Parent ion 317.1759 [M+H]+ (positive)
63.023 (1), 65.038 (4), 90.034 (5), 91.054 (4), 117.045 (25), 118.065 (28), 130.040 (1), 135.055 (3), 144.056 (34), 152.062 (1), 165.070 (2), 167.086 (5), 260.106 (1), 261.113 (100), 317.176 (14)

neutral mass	316.1688
formula	C20H20N4
rdbe	13
smiles	CCC(C)n1c(-c2ccc(C)cc2)nc2nc3ccccc3nc21
instrument	Orbitrap ID-X, MSn scans merged into one pseudo-MS2
collision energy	stepped or merged NCE 20/30/40/60
